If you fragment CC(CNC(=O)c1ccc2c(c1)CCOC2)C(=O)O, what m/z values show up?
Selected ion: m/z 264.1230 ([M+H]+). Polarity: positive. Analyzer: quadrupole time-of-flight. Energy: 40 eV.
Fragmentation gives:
(77.039,5)
(79.054,5)
(103.054,31)
(105.070,20)
(133.065,29)
(161.060,100)
